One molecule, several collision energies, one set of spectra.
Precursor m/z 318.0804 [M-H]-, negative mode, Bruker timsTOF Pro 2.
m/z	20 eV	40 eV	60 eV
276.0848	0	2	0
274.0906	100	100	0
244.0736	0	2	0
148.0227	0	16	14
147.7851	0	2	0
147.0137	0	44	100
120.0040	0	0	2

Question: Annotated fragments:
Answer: 274.0906 C15H16NO2S-, 148.0227 C8H6NS-
Question: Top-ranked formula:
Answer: C16H17NO4S
Question: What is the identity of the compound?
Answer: 5-[3-(oxolan-2-yl)propanamido]-1-benzothiophene-2-carboxylic acid
Question: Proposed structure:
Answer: O=C(CCC1CCCO1)Nc1ccc2sc(C(=O)O)cc2c1
